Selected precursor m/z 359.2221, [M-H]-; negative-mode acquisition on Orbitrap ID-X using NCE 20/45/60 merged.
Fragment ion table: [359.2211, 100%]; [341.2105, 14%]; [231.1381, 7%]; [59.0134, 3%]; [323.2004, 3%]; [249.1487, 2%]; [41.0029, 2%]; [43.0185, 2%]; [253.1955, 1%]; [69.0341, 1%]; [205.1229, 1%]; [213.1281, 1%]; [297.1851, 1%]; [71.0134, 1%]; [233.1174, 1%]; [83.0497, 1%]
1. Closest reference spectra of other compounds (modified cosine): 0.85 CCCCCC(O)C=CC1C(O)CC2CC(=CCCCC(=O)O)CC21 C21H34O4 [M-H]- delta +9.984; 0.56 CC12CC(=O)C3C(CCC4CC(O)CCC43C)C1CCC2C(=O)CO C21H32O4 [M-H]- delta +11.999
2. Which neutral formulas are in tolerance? C12H30F2N6O4 (-0.8 ppm), C20H34F2OS (-1.3 ppm), C17H32F4O3 (+1.7 ppm), C23H33FS (+1.9 ppm), C22H32O4 (-1.9 ppm); 13 CHNOPSFCl formulas within 5 ppm
3. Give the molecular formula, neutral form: C22H32O4
4. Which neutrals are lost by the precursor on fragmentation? H2O (water) to 341.2105
5. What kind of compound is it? Eicosanoids
6. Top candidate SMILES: CC#CCC(C)C(O)C=CC1C(O)CC2CC(=CCCCC(=O)O)CC21
7. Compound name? Iloprost
